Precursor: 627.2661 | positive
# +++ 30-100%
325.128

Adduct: [2M+Na]+
Formula: C15H18N4O3
Instrument: Bruker timsTOF Pro 2
Collision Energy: 40 eV
Ccs: 238.0
